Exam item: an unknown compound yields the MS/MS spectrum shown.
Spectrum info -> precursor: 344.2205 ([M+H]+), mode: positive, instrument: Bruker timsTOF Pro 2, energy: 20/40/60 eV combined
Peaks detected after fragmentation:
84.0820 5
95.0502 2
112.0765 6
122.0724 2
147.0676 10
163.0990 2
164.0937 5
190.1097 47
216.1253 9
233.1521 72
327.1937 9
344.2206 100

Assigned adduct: [M+H]+. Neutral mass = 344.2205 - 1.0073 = 343.2132 Da.
A 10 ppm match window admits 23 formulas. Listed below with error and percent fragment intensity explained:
C14H26FN7O2 +0.1 ppm, 100%
C15H30N5O2P -1.4 ppm, 100%
C16H30ClN5O -1.9 ppm, 97%
C17H25N7O +3.4 ppm, 100%
C21H29NO3 -4.4 ppm, 64%
Tie-break: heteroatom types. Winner C17H25N7O (+3.4 ppm, RDBE 9); runner-up C14H26FN7O2 needs more element kinds.
Fragment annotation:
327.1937 C17H23N6O+, loss of ammonia (H3N)
233.1521 C11H17N6+, loss of C6H9NO
216.1253 C11H14N5+, loss of C6H12N2O
190.1097 C9H12N5+, loss of C8H14N2O
147.0676 C7H7N4+, loss of C10H19N3O
The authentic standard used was 2-(4-{1,6-dimethyl-1H-pyrazolo[3,4-d]pyrimidin-4-yl}piperazine-1-carbonyl)cyclopentan-1-amine, C17H25N7O, SMILES Cc1nc(N2CCN(C(=O)C3CCCC3N)CC2)c2cnn(C)c2n1.
